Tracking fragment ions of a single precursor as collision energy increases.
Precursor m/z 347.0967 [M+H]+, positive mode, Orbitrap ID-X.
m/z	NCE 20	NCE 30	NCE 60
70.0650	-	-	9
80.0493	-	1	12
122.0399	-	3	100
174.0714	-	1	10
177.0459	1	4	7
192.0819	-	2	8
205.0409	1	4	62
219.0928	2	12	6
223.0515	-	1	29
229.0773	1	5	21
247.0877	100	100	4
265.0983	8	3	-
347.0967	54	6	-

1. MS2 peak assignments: 247.0877 C13H12FN2O2+; 229.0773 C13H10FN2O+; 219.0928 C12H12FN2O+; 205.0409 C10H6FN2O2+
2. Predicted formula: C16H15FN4O2S
3. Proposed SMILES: CCCOc1cn(-c2ccc(F)cc2)nc1C(=O)Nc1nccs1
